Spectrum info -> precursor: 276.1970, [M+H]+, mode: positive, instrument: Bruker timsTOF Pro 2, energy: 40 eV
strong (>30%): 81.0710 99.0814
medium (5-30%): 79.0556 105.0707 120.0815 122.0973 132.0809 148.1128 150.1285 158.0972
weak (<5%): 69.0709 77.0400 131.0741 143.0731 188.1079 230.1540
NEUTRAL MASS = 275.1885
FRAGMENTS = 99.0814 C6H11O+, 81.0710 C6H9+, 79.0556 C6H7+
FORMULA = C17H25NO2
RDBE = 6
SMILES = CCc1cccc(CC)c1NC(=O)C1CC(C)CCO1
